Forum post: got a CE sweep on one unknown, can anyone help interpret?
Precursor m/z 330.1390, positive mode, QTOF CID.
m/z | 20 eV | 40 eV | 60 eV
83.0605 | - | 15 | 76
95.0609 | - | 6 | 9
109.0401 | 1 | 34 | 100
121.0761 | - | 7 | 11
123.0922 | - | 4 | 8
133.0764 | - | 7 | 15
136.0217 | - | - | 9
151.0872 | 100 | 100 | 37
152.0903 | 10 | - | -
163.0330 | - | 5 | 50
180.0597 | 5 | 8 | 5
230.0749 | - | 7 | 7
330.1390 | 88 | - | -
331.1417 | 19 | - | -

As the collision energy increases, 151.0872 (C8H11N2O+) gives way to 109.0401 (C5H5N2O+) as the dominant ion.
What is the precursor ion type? [M+H]+. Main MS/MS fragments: 163.0330 C8H7N2S+; 151.0872 C8H11N2O+; 133.0764 C8H9N2+; 121.0761 C7H9N2+; 109.0401 C5H5N2O+; 83.0605 C4H7N2+. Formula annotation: C16H19N5OS. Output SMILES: Cc1nc(NC2CCOC2c2nccn2C)c2c(C)csc2n1.
